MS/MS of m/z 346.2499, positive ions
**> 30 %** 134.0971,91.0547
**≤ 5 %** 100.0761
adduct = [M+H]+
candidate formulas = C20H31N3O2 (+2.9 ppm), C15H29F2N7 (-7.6 ppm), C17H32F5N (-8.3 ppm); 14 CHNOPSFCl formulas within 10 ppm
formula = C20H31N3O2
fragments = 134.0971 C9H12N+, 91.0547 C7H7+
smiles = CN(CC(=O)N1CCCC(CN2CCOCC2)C1)Cc1ccccc1
instrument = Bruker timsTOF Pro 2
collision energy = 40 eV
ccs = 180.5
